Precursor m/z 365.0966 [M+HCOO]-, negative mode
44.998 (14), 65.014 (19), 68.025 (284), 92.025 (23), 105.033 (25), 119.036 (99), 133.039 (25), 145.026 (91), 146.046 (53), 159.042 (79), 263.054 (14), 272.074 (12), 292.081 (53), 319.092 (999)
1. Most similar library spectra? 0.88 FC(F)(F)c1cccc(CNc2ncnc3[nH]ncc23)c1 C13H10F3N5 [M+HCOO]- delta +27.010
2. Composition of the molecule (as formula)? C14H11F3N6
3. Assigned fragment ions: 319.092 C14H10F3N6-, 159.042 C6H3N6-, 68.025 C2H2N3-
4. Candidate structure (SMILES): FC(F)(F)c1cccc(CNc2cc(-n3cncn3)ncn2)c1
5. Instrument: Orbitrap ID-X
6. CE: stepped or merged NCE 15/20/60
